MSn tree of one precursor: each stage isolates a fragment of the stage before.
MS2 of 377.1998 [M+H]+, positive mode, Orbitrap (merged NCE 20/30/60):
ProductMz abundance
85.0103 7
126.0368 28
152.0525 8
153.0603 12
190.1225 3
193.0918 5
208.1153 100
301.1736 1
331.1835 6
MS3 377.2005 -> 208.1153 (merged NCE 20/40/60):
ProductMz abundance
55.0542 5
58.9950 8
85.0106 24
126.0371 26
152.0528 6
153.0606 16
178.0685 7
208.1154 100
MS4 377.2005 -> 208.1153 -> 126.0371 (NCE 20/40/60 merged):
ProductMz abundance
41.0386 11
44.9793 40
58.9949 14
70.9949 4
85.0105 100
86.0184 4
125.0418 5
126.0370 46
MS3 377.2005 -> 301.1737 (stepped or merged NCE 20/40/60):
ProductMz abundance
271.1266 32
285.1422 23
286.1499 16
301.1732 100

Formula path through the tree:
C19H29N4O2S+ -(C7H11N3O2)-> C12H18NS+ -(C6H10)-> C6H8NS+
{"formula": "C19H28N4O2S", "smiles": "CC1(C)Cc2nc(Cn3cc(C4(O)CCOCC4)nn3)sc2C(C)(C)C1", "name": "4-{1-[(5,5,7,7-tetramethyl-4,5,6,7-tetrahydro-1,3-benzothiazol-2-yl)methyl]-1H-1,2,3-triazol-4-yl}oxan-4-ol"}
